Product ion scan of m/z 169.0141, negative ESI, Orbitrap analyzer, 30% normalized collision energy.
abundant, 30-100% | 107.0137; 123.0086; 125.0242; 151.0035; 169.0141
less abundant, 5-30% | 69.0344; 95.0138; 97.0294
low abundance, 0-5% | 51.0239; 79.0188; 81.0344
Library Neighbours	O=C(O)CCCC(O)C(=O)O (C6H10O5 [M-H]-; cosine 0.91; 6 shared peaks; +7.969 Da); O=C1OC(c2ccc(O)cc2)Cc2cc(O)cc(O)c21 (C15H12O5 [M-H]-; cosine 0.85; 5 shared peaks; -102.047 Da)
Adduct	[M-H]-
Formula	C7H6O5
Fragments	151.0035 C7H3O4-, 125.0242 C6H5O3-, 123.0086 C6H3O3-, 107.0137 C6H3O2-, 97.0294 C5H5O2-
Neutral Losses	H2O (water) to 151.0035, CO2 (carbon dioxide) to 125.0242, CH2O2 (formic acid (or H2O + CO)) to 123.0086
Class	Benzenoids > Benzene and substituted derivatives > Benzoic acids and derivatives
Groups	carboxylic acid; phenol; benzene ring
Smiles	O=C(O)c1ccc(O)c(O)c1O
Name	2,3,4-TRIHYDROXYBENZOIC ACID
